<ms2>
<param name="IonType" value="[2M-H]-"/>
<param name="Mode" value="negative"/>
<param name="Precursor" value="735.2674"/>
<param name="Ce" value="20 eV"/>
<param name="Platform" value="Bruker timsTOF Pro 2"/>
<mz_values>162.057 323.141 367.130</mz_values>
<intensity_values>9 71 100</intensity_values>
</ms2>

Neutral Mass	368.1372
Formula	C20H20N2O5
Fragments	367.130 C20H19N2O5-, 323.141 C19H19N2O3-, 162.057 C9H8NO2-
Rdbe	12
Name	2-[3-(2-methyl-3-oxo-3,4-dihydro-2H-1,4-benzoxazin-4-yl)propanamido]-2-phenylacetic acid
Smiles	CC1Oc2ccccc2N(CCC(=O)NC(C(=O)O)c2ccccc2)C1=O
